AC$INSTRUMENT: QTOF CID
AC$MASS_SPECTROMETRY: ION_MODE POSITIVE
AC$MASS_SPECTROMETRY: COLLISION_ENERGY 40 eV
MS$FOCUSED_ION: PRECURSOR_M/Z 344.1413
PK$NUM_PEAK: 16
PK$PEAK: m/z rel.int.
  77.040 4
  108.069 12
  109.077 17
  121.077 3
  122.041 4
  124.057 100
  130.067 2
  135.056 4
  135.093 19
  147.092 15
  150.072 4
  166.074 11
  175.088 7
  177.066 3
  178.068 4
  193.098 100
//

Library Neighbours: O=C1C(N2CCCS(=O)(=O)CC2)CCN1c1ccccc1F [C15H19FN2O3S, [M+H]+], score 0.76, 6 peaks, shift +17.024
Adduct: [M+H]+
Formula: C18H18FN3O3
Name: N-(3-{[1-(2-fluorophenyl)-2-oxopyrrolidin-3-yl]amino}phenyl)-2-hydroxyacetamide
Smiles: O=C(CO)Nc1cccc(NC2CCN(c3ccccc3F)C2=O)c1
